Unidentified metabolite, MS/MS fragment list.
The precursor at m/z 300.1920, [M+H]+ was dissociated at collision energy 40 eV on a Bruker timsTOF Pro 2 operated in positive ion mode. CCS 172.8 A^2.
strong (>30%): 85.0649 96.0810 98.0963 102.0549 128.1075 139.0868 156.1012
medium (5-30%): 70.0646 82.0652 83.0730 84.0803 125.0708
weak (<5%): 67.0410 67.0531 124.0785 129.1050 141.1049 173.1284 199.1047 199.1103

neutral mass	299.1845
precursor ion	C14H26N3O4+
fragments	156.1012 C8H14NO2+; 139.0868 C7H11N2O+; 128.1075 C7H14NO+; 102.0549 C4H8NO2+; 98.0963 C6H12N+; 96.0810 C6H10N+; 85.0649 C5H9O+; 84.0803 C5H10N+
diagnostic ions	84.0803 = tetrahydropyridinium (piperidine type)
formula	C14H25N3O4
rdbe	4
groups	amide, methoxy, urea, piperidine
smiles	COCC(=O)N1CCC(NC(=O)NC2CC(OC)C2)CC1
